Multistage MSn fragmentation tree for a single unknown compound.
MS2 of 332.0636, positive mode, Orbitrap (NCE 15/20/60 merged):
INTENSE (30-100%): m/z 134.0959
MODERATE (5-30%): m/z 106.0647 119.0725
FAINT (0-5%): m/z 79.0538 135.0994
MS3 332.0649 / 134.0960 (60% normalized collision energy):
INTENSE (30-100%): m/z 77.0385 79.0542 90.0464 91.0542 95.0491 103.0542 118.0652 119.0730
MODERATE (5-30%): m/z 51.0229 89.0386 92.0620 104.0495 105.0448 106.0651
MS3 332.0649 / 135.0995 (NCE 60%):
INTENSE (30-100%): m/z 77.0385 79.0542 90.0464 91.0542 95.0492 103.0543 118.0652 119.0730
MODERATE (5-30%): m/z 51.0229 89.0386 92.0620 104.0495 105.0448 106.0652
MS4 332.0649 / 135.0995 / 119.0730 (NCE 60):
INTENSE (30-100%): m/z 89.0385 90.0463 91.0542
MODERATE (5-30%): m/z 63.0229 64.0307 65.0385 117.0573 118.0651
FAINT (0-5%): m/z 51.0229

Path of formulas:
C17H19BrNO+, minus C8H7BrO gives C9H12N+
1. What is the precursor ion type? [M+H]+
2. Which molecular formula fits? C17H18BrNO
3. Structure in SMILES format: CCc1ccc(NCCC(=O)c2ccc(Br)cc2)cc1
